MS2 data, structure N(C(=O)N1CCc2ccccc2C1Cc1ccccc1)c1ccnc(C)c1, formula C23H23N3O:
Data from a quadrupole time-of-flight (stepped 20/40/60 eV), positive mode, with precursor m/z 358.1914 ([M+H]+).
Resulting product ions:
{91.0548, 20} C7H7+
{109.0764, 3} C6H9N2+
{110.0607, 3}
{128.0624, 4} C10H8+
{129.0702, 9} C10H9+
{132.0813, 7} C9H10N+
{135.0557, 100} C7H7N2O+
{178.0781, 2} C14H10+
{207.1174, 4} C16H15+
{224.1439, 31} C16H18N+
{250.1234, 7} C17H16NO+
{358.1922, 39} C23H24N3O+
